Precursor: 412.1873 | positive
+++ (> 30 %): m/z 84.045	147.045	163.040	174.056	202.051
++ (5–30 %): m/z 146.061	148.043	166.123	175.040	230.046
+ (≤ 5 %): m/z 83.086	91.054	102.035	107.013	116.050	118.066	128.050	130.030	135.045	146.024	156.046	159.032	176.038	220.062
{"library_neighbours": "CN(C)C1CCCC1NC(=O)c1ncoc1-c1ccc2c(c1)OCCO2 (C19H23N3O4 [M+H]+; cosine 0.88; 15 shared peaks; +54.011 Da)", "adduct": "[M+H]+", "formula": "C22H25N3O5", "precursor_ion": "C22H26N3O5+", "rdbe": "12", "smiles": "O=C(NC1CC(=O)N(C2CCCCC2)C1)c1ncoc1-c1ccc2c(c1)OCCO2", "name": "N-(1-cyclohexyl-5-oxopyrrolidin-3-yl)-5-(2,3-dihydro-1,4-benzodioxin-6-yl)-1,3-oxazole-4-carboxamide", "instrument": "Bruker timsTOF Pro 2", "collision_energy": "60 eV", "ccs": "201.1"}
